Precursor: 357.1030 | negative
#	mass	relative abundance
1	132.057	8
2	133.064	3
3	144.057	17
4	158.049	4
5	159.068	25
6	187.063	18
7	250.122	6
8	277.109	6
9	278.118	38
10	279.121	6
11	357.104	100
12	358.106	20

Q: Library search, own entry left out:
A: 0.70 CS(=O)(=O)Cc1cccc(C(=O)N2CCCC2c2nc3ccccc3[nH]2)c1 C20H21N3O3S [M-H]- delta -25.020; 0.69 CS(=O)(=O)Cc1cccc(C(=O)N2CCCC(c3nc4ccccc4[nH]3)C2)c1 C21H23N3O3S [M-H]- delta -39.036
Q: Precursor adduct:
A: [M-H]-
Q: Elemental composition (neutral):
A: C17H18N4O3S
Q: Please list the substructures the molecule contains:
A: amide, sulfone, benzene ring, pyrimidine
Q: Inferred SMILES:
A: [nH]1c(C)c(C)c2c(NC(=O)c3cccc(CS(C)(=O)=O)c3)ncnc12
Q: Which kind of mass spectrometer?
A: Bruker timsTOF Pro 2
Q: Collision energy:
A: stepped 20/40/60 eV
Q: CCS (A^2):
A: 188.0
